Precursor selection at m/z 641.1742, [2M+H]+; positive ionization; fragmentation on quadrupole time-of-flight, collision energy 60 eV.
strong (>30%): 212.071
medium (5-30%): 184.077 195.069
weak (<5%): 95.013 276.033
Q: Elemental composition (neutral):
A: C15H16N2O4S
Q: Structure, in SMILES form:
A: c1cc(C(=O)N2CCc3ccc(S(=O)(=O)NCC)cc32)co1
